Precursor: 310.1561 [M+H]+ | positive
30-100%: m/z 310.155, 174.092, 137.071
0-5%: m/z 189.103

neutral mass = 309.1477
candidate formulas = C13H22F3N3S (+0.6 ppm), C11H19N9S (+1.3 ppm), C17H24ClNO2 (-2.4 ppm), C18H19N3O2 (+3.5 ppm); 26 CHNOPSFCl formulas within 10 ppm
formula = C18H19N3O2
fragments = 174.092 C11H12NO+, 137.071 C7H9N2O+
smiles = Cc1ccc(C(=O)NC(C)c2ccc3c(c2)CC(=O)N3C)cn1
instrument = Bruker timsTOF Pro 2
collision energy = 20 eV
ccs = 190.0
